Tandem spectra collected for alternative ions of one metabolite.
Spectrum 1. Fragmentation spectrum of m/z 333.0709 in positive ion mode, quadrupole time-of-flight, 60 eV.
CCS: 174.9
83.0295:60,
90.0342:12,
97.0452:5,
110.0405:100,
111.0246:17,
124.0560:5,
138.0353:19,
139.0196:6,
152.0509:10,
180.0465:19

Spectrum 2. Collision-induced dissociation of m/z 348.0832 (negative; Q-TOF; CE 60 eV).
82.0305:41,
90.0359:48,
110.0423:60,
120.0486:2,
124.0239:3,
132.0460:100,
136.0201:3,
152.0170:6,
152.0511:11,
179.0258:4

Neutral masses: 349.0902 from 333.0709 as [M+H-NH3]+, 349.0905 from 348.0832 as [M-H]-.
1. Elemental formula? C16H16FN3O3S
2. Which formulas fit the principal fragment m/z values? from the [M+H-NH3]+ precursor, 180.0465 C9H7FNO2+, 152.0509 C8H7FNO+, 138.0353 C7H5FNO+, 110.0405 C6H5FN+, 90.0342 C6H4N+
3. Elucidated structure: CC(=O)Nc1ccc(F)c(C(=O)Nc2sc(C)c(C)c2C(N)=O)c1
4. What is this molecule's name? 2-(5-acetamido-2-fluorobenzamido)-4,5-dimethylthiophene-3-carboxamide
